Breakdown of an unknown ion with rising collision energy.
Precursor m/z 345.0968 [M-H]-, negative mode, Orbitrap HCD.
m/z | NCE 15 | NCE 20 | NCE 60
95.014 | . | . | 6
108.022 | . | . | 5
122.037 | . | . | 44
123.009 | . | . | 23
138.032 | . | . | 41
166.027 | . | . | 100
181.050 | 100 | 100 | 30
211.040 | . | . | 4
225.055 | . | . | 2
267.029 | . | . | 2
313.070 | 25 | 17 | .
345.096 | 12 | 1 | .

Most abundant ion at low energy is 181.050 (C9H9O4-); at high energy it is 166.027 (C8H6O4-).
- Exercise: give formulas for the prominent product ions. 313.070 C17H13O6-, 181.050 C9H9O4-, 166.027 C8H6O4-, 138.032 C7H6O3-, 122.037 C7H6O2-
- Proposed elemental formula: C18H18O7
- Class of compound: Benzenoids > Benzene and substituted derivatives > Benzophenones
- Suggested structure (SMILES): COC(=O)c1cc(O)cc(OC)c1C(=O)c1c(O)cc(C)cc1OC
- Common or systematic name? Monomethylsulochrin
